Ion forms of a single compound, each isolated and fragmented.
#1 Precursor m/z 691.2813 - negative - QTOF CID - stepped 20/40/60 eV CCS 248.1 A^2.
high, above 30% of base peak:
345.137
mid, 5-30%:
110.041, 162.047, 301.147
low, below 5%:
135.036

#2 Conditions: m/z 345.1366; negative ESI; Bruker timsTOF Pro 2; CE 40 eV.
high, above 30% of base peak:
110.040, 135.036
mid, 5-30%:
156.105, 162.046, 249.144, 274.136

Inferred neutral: 346.1443 from 691.2813 as [2M-H]-, 346.1439 from 345.1366 as [M-H]-
Formula	C17H19FN4O3
Fragments	from the [2M-H]- precursor, 345.137 C17H18FN4O3-; 162.047 C8H5FN3-
Smiles	O=C(O)CCC1CCCCN1C(=O)c1cnn(-c2ccc(F)cc2)n1
